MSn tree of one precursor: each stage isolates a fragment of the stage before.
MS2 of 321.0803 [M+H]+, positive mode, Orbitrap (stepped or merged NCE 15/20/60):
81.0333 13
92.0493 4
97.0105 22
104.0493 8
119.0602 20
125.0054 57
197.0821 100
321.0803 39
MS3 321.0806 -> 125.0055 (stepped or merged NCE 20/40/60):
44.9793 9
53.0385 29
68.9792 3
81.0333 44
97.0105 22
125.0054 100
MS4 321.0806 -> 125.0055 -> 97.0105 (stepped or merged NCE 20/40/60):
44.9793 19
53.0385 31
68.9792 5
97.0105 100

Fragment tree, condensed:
C17H13N4OS+ -(C11H8N4)-> C6H5OS+ -(CO)-> C5H5S+
Which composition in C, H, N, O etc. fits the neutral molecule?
C17H12N4OS
Give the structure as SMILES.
c1cc(Sc2ccc3nnc(-c4ccccc4)n3n2)ccc1O
